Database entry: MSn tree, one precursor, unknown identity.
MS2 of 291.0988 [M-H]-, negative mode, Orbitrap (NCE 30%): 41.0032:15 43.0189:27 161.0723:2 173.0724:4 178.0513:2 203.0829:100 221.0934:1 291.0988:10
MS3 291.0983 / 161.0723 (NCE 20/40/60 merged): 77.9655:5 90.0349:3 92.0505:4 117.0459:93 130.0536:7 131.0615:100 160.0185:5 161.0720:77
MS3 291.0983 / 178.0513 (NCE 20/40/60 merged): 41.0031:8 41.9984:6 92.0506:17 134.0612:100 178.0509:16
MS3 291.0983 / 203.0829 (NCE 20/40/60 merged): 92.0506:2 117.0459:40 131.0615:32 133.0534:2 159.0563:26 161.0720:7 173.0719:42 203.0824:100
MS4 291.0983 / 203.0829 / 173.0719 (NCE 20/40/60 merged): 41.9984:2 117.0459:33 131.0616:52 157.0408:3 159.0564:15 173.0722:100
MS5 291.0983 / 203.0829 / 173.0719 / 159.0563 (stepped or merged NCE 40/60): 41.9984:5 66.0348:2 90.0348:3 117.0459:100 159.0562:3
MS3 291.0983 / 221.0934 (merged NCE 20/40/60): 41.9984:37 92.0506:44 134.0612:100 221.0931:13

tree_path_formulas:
C14H15N2O5-, minus C5H6O4 gives C9H9N2O-
C14H15N2O5-, minus C5H7NO2 gives C9H8NO3-
C14H15N2O5-, minus C3H4O3 gives C11H11N2O2-, minus CH2O gives C10H9N2O-, minus CH2 gives C9H7N2O-
C14H15N2O5-, minus C3H2O2 gives C11H13N2O3-
What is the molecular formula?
C14H16N2O5
Connectivity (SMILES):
CC(=O)Nc1ccc(C(=O)N2CCOC(C(=O)O)C2)cc1
